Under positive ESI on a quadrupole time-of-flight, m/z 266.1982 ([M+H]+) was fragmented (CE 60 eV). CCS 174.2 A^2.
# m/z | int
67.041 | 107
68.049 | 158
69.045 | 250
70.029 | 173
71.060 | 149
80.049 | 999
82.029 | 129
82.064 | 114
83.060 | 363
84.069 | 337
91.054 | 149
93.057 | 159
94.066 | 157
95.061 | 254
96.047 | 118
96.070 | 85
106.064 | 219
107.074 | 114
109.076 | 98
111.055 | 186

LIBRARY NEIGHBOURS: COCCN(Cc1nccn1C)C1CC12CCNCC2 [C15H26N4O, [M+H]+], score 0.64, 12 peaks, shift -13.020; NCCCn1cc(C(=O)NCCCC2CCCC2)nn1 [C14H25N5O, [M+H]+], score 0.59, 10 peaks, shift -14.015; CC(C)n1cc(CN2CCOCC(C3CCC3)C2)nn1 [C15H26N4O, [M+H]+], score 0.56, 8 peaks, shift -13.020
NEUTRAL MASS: 265.1903
FORMULA: C13H23N5O
SMILES: CC(C)CCn1cc(C(=O)N2CCNC(C)C2)nn1
